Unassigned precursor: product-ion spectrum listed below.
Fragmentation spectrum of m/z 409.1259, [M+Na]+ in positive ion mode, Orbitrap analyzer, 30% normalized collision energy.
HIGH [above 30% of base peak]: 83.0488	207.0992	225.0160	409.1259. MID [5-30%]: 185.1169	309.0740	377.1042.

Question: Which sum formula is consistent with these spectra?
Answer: C21H22O7
Question: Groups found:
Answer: ester; alcohol; benzene ring; furan
Question: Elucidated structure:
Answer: CC=C(C)C(=O)OC(C)(C)C(O)COc1c2occc2cc2ccc(=O)oc12
